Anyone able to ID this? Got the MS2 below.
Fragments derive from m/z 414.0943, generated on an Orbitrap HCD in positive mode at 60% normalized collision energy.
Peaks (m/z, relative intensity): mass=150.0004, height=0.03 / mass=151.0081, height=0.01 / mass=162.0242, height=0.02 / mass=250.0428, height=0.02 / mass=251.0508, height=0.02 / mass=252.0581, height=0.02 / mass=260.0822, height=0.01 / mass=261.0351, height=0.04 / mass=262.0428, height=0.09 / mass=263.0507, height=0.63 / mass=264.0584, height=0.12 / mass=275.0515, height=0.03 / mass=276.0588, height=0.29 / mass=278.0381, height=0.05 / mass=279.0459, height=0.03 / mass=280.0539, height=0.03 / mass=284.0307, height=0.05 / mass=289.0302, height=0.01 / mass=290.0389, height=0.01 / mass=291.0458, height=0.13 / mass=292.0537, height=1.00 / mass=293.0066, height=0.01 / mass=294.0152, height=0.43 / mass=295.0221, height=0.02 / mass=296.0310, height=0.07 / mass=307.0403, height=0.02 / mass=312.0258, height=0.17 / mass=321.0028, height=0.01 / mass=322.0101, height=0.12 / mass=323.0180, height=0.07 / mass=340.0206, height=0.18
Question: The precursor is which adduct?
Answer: [M+H]+
Question: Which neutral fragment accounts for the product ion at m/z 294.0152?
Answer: C5H12O3
Question: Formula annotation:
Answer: C20H19N3O3S2
Question: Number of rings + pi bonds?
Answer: 13
Question: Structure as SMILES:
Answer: CC(C)(C)S(=O)(=O)c1cc2c(Nc3ccc4scnc4c3)ccnc2cc1O
